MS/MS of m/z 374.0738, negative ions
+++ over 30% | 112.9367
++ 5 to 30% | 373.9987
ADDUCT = [M+Cl]-
FORMULA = C18H17N3O2S
INSTRUMENT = Orbitrap ID-X
COLLISION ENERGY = NCE 15%
